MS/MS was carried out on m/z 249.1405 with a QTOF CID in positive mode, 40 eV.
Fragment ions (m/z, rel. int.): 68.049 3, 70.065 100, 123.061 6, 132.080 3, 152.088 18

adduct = [M+H]+
candidate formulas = C14H17FN2O (+3.0 ppm), C12H22FO2P (-3.7 ppm), C14H20N2S (-6.0 ppm), C7H14F2N8 (+9.2 ppm); 9 CHNOPSFCl formulas within 10 ppm
formula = C14H17FN2O
smiles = O=C(C1CCCN1)N1CCc2cc(F)ccc2C1
name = 6-fluoro-2-(pyrrolidine-2-carbonyl)-1,2,3,4-tetrahydroisoquinoline
